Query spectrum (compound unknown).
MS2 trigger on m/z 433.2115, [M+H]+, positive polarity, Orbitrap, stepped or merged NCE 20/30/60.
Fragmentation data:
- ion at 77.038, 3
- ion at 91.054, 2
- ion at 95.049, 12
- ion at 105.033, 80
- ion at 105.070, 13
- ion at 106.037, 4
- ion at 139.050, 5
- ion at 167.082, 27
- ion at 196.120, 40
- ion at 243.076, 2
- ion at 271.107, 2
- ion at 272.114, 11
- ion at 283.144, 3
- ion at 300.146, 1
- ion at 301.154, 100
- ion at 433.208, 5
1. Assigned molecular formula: C26H28N2O4
2. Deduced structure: c1cccc(CCC(=O)Nc2cc(OCC)c(NC(=O)c3ccccc3)cc2OCC)c1
